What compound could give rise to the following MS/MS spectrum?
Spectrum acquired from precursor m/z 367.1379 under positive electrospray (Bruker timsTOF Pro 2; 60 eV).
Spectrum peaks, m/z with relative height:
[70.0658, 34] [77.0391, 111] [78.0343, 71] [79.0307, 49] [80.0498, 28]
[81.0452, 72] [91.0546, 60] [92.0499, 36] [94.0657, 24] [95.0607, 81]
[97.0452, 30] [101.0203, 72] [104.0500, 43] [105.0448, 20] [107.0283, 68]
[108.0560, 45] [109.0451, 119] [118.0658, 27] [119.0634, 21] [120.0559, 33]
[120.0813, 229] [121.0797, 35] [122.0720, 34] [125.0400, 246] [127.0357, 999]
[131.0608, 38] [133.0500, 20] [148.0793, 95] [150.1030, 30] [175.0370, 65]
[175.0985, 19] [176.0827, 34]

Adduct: [M+H]+
Neutral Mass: 366.1304
Fragments: 127.0357 C7H5F2+; 125.0400 C7H6FO+; 109.0451 C7H6F+; 81.0452 C4H5N2+; 77.0391 C6H5+
Diagnostic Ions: 109.0451 = fluorobenzyl, 91.0546 = benzyl/tropylium, 77.0391 = phenyl, 70.0658 = pyrrolinium (proline/pyrrolidine immonium)
Formula: C17H17F3N4O2
Groups: amide, aniline nitrogen, benzene ring, pyrrolidine, aryl fluoride
Smiles: O=C(NCc1c(F)cccc1OC(F)F)c1ccc(N2CCCC2)nn1
